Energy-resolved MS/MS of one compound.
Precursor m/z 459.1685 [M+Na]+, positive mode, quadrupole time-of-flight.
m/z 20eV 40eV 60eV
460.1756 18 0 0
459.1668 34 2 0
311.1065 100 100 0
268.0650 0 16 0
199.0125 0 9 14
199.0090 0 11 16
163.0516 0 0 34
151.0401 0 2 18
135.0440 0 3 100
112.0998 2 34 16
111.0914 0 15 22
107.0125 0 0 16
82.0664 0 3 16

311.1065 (C14H19N2O4S+) dominates at low energy and 135.0440 (C8H7O2+) at high energy.
Question: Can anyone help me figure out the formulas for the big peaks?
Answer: 311.1065 C14H19N2O4S+; 268.0650 C12H14NO4S+; 135.0440 C8H7O2+; 112.0998 C6H12N2+; 111.0914 C6H11N2+; 107.0125 C6H3O2+; 82.0664 C5H8N+
Question: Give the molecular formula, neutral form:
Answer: C20H28N4O5S
Question: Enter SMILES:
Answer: CC(C)(C)c1nc(CN2CCCN(S(=O)(=O)c3ccc4c(c3)OCCO4)CC2)no1
